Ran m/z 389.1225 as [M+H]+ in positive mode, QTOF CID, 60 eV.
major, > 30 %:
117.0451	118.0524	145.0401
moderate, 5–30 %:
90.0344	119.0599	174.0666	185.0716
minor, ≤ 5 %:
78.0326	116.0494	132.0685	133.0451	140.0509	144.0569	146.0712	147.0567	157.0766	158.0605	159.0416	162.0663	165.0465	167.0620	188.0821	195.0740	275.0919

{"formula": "C19H15F3N4O2", "rdbe": "13", "groups": "amide; lactam; benzene ring; pyridine; piperazine; imidazole; trifluoromethyl", "smiles": "O=C1NCCN(C(=O)c2ccn3ccnc3c2)C1c1ccccc1C(F)(F)F"}
